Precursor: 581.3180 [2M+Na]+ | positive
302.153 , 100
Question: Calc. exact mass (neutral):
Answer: 279.1635
Question: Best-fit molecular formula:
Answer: C16H22FNO2
Question: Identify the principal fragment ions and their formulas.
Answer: 302.153 C16H22FNNaO2+
Question: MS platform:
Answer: Bruker timsTOF Pro 2
Question: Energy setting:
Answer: 40 eV
Question: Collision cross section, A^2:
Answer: 254.8
